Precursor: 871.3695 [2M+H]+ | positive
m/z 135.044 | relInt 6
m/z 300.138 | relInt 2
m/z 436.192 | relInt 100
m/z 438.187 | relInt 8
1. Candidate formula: C21H29N3O5S
2. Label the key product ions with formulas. 135.044 C8H7O2+
3. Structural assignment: O=C(CN1CCN(Cc2ccc3c(c2)OCO3)CC1)N(C1CC1)C1CCS(=O)(=O)C1
4. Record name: 2-{4-[(1,3-dioxaindan-5-yl)methyl]piperazin-1-yl}-N-cyclopropyl-N-(1,1-dioxo-1lambda6-thiolan-3-yl)acetamide
5. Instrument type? Bruker timsTOF Pro 2
6. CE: 40 eV
7. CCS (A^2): 279.8
